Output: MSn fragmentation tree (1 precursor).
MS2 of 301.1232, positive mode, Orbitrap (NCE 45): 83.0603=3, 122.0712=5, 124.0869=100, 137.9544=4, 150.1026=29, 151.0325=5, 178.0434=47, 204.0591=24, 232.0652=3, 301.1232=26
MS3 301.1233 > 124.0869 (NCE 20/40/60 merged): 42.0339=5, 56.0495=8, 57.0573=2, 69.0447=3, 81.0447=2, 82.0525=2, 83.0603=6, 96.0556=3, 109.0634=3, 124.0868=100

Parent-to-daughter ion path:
C14H17N6S+ -(C8H7N3S)-> C6H10N3+
{"adduct": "[M+H]+", "formula": "C14H16N6S", "smiles": "Cn1ccnc1N1CCN(c2nc3cnccc3s2)CC1"}
